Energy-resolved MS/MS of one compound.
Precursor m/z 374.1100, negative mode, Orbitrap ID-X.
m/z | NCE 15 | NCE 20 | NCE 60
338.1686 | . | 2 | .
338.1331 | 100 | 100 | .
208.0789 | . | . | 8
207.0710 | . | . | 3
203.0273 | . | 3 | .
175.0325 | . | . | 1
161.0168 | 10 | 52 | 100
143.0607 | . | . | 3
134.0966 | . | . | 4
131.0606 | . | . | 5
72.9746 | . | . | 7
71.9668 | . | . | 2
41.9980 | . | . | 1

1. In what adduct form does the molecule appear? [M+Cl]-
2. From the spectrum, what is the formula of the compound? C19H21N3OS
3. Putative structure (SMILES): Cc1cc(C)c(NC(=O)CSCc2nc3ccccc3[nH]2)c(C)c1
